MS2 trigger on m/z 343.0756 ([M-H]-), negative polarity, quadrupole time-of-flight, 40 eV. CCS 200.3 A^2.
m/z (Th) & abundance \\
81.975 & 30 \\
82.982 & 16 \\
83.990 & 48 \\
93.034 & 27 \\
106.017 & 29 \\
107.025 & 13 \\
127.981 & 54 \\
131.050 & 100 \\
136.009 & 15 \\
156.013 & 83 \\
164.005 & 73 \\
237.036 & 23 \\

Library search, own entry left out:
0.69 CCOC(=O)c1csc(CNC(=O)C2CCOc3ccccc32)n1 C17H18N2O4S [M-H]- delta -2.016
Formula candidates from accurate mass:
C17H16N2O4S (-0.6 ppm), C14H20ClF3O2S (+1.2 ppm), C18H9FN6O (+2.0 ppm), C15H21O5PS (-5.4 ppm); 104 CHNOPSFCl formulas within 10 ppm
What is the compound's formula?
C17H16N2O4S
Precursor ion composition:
C17H15N2O4S-
Formula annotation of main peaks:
237.036 C10H9N2O3S-, 156.013 C6H6NO2S-, 131.050 C9H7O-, 127.981 C4H2NO2S-, 93.034 C6H5O-, 83.990 C3H2NS-, 81.975 C3NS-
Which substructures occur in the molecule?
ester; amide; benzene ring; thiazole
Substance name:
ethyl 2-{[(2H-chromen-3-yl)formamido]methyl}-1,3-thiazole-4-carboxylate
Annotated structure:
CCOC(=O)c1csc(CNC(=O)C2=Cc3ccccc3OC2)n1
